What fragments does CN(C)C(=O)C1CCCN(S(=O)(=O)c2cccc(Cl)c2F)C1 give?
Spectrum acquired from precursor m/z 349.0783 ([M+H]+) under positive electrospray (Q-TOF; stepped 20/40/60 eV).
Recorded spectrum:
strong (>30%): 128.991 [C6H3ClF+] 192.953 [C6H3ClFO2S+] 276.026 [C11H12ClFNO2S+] 349.079 [C14H19ClFN2O3S+]
medium (5-30%): 82.066 [C5H8N+] 83.073 [C5H9N+] 84.081 [C5H10N+] 108.985 144.986 156.997 221.979 [C7H6ClFNO2S+] 304.020 [C12H12ClFNO3S+]
weak (<5%): 148.963 [C5H3ClFS+]
